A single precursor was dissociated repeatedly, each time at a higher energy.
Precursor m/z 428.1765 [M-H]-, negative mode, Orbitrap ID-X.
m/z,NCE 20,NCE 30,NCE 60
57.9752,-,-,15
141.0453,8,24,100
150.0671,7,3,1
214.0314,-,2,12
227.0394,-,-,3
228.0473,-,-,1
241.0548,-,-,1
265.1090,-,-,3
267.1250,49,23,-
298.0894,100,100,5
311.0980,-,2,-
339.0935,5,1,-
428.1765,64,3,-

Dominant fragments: 267.1250 C15H15N4O-, 57.9752 CNS-
Composition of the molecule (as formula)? C21H27N5O3S
Inferred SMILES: COCCCNC(=O)CSc1nnc(-c2c[nH]c3ccccc23)n1CC1CCCO1
